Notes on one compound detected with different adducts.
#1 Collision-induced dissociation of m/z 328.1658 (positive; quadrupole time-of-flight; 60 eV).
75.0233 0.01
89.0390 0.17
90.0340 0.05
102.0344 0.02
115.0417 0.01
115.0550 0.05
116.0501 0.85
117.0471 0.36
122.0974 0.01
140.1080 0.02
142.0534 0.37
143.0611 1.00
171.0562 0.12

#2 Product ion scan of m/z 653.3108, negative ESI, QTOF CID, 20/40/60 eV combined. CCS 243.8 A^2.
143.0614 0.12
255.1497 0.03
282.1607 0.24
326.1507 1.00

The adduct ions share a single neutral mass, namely 327.1585 from 328.1658 as [M+H]+, 327.1590 from 653.3108 as [2M-H]-.
1. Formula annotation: C18H21N3O3
2. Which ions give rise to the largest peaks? from the [M+H]+ precursor, 171.0562 C10H7N2O+, 143.0611 C9H7N2+, 142.0534 C9H6N2+, 116.0501 C8H6N+, 89.0390 C7H5+
3. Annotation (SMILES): O=C(O)CCC1CCCCN1C(=O)c1cccc(-n2cccn2)c1
